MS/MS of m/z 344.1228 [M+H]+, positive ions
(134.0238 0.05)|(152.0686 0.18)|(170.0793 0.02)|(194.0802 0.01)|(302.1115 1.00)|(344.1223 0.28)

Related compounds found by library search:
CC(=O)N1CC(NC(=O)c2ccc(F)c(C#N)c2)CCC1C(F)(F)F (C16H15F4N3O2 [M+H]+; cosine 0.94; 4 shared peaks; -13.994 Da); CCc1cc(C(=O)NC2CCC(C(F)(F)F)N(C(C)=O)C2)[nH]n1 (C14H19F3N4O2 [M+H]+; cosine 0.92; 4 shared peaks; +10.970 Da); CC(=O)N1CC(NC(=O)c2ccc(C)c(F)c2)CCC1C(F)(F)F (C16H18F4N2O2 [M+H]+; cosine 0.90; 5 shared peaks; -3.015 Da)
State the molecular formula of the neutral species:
C15H16F3N3O3
Formula, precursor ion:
C15H17F3N3O3+
Exercise: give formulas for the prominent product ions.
302.1115 C13H15F3N3O2+; 152.0686 C6H9F3N+; 134.0238 C7H4NO2+
2D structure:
CC(=O)N1CC(NC(=O)c2cc(C#N)oc2C)CCC1C(F)(F)F
MS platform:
Bruker timsTOF Pro 2
Energy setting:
20 eV
